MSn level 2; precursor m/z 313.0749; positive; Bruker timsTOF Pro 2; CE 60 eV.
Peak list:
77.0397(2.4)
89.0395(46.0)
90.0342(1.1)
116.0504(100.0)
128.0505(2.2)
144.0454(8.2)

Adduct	[M+H]+
Formula	C17H13ClN2O2
Name	N-(2-chloro-4-methylphenyl)-2-phenyl-1,3-oxazole-4-carboxamide
Smiles	Cc1ccc(NC(=O)c2coc(-c3ccccc3)n2)c(Cl)c1
